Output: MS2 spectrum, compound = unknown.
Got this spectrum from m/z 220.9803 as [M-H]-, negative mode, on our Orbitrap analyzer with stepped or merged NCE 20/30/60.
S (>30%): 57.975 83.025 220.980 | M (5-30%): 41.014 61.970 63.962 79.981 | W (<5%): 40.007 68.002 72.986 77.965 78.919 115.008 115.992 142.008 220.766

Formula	C4H6N4O3S2
Rdbe	4
Groups	amide; sulfonamide
Name	acetazolamide
Smiles	CC(=O)Nc1nnc(S(N)(=O)=O)s1
